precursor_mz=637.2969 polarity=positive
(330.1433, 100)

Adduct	[2M+Na]+
Formula	C15H21N3O4
Precursor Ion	C30H42N6NaO8+
Fragments	330.1433 C15H21N3NaO4+
Instrument	Bruker timsTOF Pro 2
Collision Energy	20 eV
Ccs	244.8
